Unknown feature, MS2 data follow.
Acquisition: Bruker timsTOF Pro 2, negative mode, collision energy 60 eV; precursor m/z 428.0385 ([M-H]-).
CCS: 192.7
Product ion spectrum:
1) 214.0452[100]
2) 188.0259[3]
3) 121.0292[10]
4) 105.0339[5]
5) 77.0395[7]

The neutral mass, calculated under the [M-H]- assumption, is 428.0385 + 1.0073 = 429.0458 Da.
Mass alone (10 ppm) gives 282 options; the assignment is C19H15N3O5S2, error +1.1 ppm, RDBE 14.
Here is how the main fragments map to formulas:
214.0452 C11H8N3S-, loss of C8H6O5S
121.0292 C7H5O2-, loss of C12H9N3O3S2
105.0339 C7H5O-, loss of C12H9N3O4S2
77.0395 C6H5-, loss of C13H9N3O5S2
Structure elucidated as COc1ccc(C(=O)O)cc1S(=O)(=O)Nc1ccc(-c2cn3ccsc3n2)cc1; its formula is C19H15N3O5S2.
